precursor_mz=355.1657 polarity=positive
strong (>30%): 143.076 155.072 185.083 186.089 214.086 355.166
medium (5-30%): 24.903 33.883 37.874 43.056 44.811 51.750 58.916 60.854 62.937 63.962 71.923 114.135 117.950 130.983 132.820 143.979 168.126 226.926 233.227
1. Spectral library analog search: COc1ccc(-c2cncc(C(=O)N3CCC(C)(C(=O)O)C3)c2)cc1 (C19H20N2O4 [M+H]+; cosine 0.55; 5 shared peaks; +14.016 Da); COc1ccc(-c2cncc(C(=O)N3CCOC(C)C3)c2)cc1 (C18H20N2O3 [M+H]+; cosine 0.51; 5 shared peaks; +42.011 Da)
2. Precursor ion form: [M+H]+
3. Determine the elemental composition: C20H22N2O4
4. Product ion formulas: 214.086 C13H12NO2+; 155.072 C8H11O3+; 43.056 C3H7+
5. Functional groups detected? carboxylic acid; amide; methoxy; benzene ring; pyridine; piperidine
6. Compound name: rac-(2R,4R)-1-[5-(4-methoxyphenyl)pyridine-3-carbonyl]-2-methylpiperidine-4-carboxylic acid
7. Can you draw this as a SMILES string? COc1ccc(-c2cncc(C(=O)N3CCC(C(=O)O)CC3C)c2)cc1
8. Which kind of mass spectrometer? Bruker timsTOF Pro 2
9. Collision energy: 20/40/60 eV combined
10. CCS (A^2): 271.1
